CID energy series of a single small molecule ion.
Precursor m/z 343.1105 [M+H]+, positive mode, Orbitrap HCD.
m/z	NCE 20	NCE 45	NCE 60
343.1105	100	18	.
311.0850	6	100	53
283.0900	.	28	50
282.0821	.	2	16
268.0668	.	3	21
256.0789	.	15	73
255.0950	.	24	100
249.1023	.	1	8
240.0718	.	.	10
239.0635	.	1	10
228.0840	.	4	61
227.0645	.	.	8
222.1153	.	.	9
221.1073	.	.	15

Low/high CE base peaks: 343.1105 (C18H19N2O3S+) / 255.0950 (C15H15N2S+).
Major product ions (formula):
311.0850 C17H15N2O2S+, 283.0900 C16H15N2OS+, 282.0821 C16H14N2OS+, 268.0668 C15H12N2OS+, 256.0789 C15H14NOS+, 255.0950 C15H15N2S+, 240.0718 C14H12N2S+
Formula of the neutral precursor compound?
C18H18N2O3S
Resolved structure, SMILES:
COC(=O)c1sc2nc3c(c(-c4ccc(C)o4)c2c1N)CCCC3
